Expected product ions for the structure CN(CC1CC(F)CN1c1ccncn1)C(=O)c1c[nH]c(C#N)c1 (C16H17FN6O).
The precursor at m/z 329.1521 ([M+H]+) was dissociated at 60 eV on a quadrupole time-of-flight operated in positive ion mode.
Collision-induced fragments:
80.050 14
82.066 17
91.030 24
96.081 14
119.024 100
132.058 15
133.076 12
160.088 36
CCS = 182.2
